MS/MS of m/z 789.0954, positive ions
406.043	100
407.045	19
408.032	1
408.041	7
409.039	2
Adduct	[2M+Na]+
Formula	C16H18ClN3O2S2
Instrument	Bruker timsTOF Pro 2
Collision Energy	60 eV
Ccs	268.2
